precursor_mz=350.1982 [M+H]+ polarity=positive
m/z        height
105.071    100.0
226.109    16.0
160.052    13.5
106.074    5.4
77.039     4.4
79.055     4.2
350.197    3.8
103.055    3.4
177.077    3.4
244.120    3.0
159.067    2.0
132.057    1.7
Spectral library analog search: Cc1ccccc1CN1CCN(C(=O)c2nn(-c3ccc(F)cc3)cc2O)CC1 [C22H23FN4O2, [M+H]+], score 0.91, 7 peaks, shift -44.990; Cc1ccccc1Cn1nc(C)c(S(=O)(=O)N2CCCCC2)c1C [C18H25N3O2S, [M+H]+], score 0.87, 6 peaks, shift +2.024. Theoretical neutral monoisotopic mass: 349.1903. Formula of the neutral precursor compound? C20H23N5O. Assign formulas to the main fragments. 244.120 C12H14N5O+, 226.109 C12H12N5+, 177.077 C8H9N4O+, 160.052 C8H6N3O+, 105.071 C8H9+, 103.055 C8H7+, 79.055 C6H7+, 77.039 C6H5+. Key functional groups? amide; tertiary amine; benzene ring; pyridine; pyrrolidine; imidazole. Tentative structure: c1c(C)cccc1CN1CCC(NC(=O)c2ccnc3c2ncn3C)C1. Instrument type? Bruker timsTOF Pro 2. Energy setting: 40 eV. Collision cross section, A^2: 188.2.
